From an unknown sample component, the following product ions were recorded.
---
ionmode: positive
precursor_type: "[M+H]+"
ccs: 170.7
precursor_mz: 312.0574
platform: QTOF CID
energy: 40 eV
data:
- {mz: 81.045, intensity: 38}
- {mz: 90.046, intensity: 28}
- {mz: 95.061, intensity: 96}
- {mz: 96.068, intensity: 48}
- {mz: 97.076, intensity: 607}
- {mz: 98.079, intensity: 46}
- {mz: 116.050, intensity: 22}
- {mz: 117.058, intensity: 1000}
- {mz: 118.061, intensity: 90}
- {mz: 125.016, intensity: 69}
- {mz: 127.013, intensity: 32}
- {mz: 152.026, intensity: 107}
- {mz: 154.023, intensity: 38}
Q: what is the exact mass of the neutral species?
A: 311.0495
Q: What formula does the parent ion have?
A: C13H15ClN3O2S+
Q: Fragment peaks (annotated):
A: 152.026 C8H7ClN+; 117.058 C8H7N+; 97.076 C5H9N2+
Q: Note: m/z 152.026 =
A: C8H7ClN+
Q: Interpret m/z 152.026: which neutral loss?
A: C5H8N2O2S
Q: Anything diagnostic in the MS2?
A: 125.016 = chlorobenzyl
Q: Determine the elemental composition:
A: C13H14ClN3O2S
Q: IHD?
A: 8
Q: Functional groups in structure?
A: sulfonamide, benzene ring, pyrazole, aryl chloride
Q: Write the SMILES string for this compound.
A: Cc1cnn(C)c1S(=O)(=O)N1Cc2ccc(Cl)cc2C1
Q: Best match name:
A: 5-chloro-2-[(1,4-dimethyl-1H-pyrazol-5-yl)sulfonyl]-2,3-dihydro-1H-isoindole
